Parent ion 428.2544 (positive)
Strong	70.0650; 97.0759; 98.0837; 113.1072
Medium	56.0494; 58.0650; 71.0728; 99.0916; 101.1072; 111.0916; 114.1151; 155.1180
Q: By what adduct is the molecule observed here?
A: [M+H]+
Q: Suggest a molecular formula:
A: C24H33N3O4
Q: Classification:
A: Anisoles
Q: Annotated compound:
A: ranolazine
Q: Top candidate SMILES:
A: COc1ccccc1OCC(O)CN1CCN(CC(=O)Nc2c(C)cccc2C)CC1
Q: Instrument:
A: Orbitrap ID-X
Q: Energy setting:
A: 60% (normalized)
